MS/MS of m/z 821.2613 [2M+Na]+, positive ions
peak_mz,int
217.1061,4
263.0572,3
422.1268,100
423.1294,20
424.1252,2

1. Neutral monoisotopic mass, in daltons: 399.1365
2. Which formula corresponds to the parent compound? C19H21N5O3S
3. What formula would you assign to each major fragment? 217.1061 C9H14N4NaO+
4. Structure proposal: Cn1nccc1N1CCCC(NS(=O)(=O)Cc2cccc3cccnc23)C1=O
5. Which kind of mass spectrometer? Bruker timsTOF Pro 2
6. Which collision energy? 40 eV
7. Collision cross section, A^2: 264.9
